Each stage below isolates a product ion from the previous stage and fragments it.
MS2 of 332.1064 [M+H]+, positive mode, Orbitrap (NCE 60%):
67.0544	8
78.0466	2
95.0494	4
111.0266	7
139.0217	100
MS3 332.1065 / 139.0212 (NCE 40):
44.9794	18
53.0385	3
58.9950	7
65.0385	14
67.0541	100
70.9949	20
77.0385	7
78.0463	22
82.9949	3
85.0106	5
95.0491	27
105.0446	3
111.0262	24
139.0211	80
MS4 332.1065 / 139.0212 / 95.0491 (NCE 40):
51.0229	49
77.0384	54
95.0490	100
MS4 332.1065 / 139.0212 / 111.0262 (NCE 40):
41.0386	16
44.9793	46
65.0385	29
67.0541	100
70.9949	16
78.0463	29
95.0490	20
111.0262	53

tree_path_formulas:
C16H18N3O3S+, minus C9H11N3O2 gives C7H7OS+, minus CS gives C6H7O+
C16H18N3O3S+, minus C9H11N3O2 gives C7H7OS+, minus CO gives C6H7S+
- Composition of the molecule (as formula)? C16H17N3O3S
- Tentative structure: Cc1cc(C)c(C(=O)N2CC3CC2C3c2ocnc2C(N)=O)s1
